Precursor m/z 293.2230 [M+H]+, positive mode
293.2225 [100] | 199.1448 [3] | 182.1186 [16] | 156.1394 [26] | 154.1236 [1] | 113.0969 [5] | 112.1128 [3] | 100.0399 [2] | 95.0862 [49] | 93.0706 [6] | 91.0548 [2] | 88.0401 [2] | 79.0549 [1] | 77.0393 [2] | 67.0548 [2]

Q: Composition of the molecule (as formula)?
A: C17H28N2O2
Q: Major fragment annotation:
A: 182.1186 C10H16NO2+, 156.1394 C9H18NO+, 113.0969 C7H13O+, 95.0862 C7H11+, 93.0706 C7H9+
Q: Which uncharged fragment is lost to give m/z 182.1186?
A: C7H13N
Q: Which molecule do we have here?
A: N-(dicyclopropylmethyl)-1-oxa-4-azaspiro[5.5]undecane-4-carboxamide
Q: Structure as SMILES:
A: O=C(NC(C1CC1)C1CC1)N1CCOC2(CCCCC2)C1
Q: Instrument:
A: Bruker timsTOF Pro 2
Q: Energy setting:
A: stepped 20/40/60 eV
Q: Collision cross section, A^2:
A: 173.2
